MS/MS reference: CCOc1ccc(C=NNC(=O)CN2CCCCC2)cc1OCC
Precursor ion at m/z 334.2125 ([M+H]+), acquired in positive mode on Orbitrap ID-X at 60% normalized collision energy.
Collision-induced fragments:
176.1182[0.04] "C10H14N3+"; 163.1102[0.04]; 162.1024[0.05]; 135.0915[0.02] "C8H11N2+"; 124.0753[0.09] "C7H10NO+"; 123.0437[0.04]
98.0960[1.00] "C6H12N+"; 96.0804[0.02] "C6H10N+"; 70.0648[0.07] "C4H8N+"; 69.0695[0.05] "C5H9+"; 55.0540[0.03] "C4H7+"
